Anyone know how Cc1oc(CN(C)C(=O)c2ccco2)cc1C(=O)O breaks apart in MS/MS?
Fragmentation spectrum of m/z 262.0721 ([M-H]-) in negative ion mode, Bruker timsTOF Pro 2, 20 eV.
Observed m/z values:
**large (30-100%)** 218.083 [C12H12NO3-]
**medium (5-30%)** 124.040 [C6H6NO2-]	150.056 [C8H8NO2-]	164.035 [C8H6NO3-]
**small (0-5%)** 67.019 [C4H3O-]	79.020 [C5H3O-]	93.034 [C6H5O-]	137.026 [C7H5O3-]	262.072 [C13H12NO5-]
